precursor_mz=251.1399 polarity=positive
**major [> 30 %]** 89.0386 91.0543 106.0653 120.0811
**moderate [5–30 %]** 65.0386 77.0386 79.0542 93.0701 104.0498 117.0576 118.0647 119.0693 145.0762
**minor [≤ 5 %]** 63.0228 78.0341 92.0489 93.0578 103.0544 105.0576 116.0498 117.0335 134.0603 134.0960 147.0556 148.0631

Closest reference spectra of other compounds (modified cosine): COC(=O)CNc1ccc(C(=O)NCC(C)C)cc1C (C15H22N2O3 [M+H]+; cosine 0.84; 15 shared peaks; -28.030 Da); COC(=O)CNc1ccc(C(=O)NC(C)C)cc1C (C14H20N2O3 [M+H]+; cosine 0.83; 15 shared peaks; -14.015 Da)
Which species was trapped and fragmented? [M+H]+
Composition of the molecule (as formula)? C13H18N2O3
Fragment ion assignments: 106.0653 C7H8N+; 91.0543 C7H7+; 89.0386 C7H5+
Identify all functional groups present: ester; amide; methoxy; aniline nitrogen; benzene ring
Please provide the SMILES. CCNC(=O)c1ccc(C)c(NCC(=O)OC)c1
Instrument: Bruker timsTOF Pro 2
Energy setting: 60 eV
Collision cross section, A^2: 157.1
